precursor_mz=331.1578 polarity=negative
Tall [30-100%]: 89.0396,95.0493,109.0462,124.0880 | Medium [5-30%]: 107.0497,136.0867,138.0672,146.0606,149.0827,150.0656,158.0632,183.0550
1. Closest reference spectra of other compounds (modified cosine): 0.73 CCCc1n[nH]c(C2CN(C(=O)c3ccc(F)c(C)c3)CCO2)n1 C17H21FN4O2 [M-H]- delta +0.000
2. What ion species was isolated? [M-H]-
3. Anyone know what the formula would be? C17H21FN4O2
4. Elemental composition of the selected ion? C17H20FN4O2-
5. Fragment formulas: 149.0827 C7H9N4-; 146.0606 C9H8NO-; 138.0672 C6H8N3O-; 136.0867 C7H10N3-; 124.0880 C6H10N3-; 109.0462 C7H6F-; 89.0396 C7H5-
6. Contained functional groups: amide, benzene ring, morpholine, aryl fluoride
7. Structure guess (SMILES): CCCc1n[nH]c(C2CN(C(=O)c3cc(C)ccc3F)CCO2)n1
8. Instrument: Bruker timsTOF Pro 2
9. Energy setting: 60 eV
10. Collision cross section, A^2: 177.5
